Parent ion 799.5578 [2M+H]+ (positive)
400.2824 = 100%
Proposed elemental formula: C21H33N7O
MS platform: Bruker timsTOF Pro 2
Energy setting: 20 eV
Collision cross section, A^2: 283.8
